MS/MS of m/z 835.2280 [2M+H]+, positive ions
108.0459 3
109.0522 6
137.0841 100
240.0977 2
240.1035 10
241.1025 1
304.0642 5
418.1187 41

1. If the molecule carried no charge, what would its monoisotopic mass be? 417.1107
2. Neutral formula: C18H19N5O5S
3. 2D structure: CCOc1ccc(NS(=O)(=O)c2ccc(C(=O)NCc3n[nH]c(=O)[nH]3)cc2)cc1
4. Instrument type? Bruker timsTOF Pro 2
5. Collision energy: stepped 20/40/60 eV
6. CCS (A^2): 260.5
